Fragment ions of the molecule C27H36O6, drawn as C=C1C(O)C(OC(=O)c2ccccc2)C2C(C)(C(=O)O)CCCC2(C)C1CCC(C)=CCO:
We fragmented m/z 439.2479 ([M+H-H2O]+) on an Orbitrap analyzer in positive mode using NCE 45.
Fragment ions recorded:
81.0697 / 38; 95.0853 / 43; 105.0332 / 100; 107.0853 / 40; 127.0387 / 58; 159.1168 / 60; 173.1324 / 39; 197.1323 / 73; 211.1485 / 48; 243.2105 / 42; 253.1952 / 84; 271.2054 / 80
